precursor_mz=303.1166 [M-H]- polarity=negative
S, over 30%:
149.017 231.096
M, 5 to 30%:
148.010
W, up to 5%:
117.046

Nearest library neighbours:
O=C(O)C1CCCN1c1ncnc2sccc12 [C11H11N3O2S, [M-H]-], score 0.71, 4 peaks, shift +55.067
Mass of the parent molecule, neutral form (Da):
304.1245
Formulas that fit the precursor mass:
C14H22FO4P (-0.3 ppm), C11H21ClN6S (+0.6 ppm), C16H20N2O2S (-2.2 ppm), C18H21ClO2 (+2.9 ppm); 23 CHNOPSFCl formulas within 5 ppm
Molecular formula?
C16H20N2O2S
What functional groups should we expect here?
carboxylic acid, thioether, benzene ring, imidazole
Structure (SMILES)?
O=C(O)CCSc1nc2ccccc2n1C1CCCCC1
MS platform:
Orbitrap ID-X
Which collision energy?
merged NCE 15/20/60
